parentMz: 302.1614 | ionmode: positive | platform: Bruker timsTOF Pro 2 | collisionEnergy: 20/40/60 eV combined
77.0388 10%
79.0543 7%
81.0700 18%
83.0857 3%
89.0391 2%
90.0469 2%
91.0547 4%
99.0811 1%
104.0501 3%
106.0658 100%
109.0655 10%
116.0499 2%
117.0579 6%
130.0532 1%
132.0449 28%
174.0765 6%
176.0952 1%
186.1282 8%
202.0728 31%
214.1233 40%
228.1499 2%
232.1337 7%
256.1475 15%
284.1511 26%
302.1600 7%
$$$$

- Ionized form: [M+H]+
- Neutral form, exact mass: 301.1539
- What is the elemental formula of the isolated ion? C15H20N5O2+
- What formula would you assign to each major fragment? 284.1511 C15H18N5O+, 214.1233 C14H16NO+, 202.0728 C9H8N5O+, 132.0449 C8H6NO+, 109.0655 C7H9O+, 106.0658 C7H8N+, 81.0700 C6H9+, 77.0388 C6H5+
- Which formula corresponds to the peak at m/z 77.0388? C6H5+
- In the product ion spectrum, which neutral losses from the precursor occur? H2O (water) to 284.1511
- Marker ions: 77.0388 = phenyl
- Neutral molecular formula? C15H19N5O2
- Double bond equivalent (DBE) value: 9
- What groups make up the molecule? amide; alcohol; benzene ring
- Predicted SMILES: O=C(Nc1ccc(Cc2nnn[nH]2)cc1)C1(O)CCCCC1
- Known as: 1-hydroxy-N-{4-[(1H-1,2,3,4-tetrazol-5-yl)methyl]phenyl}cyclohexane-1-carboxamide
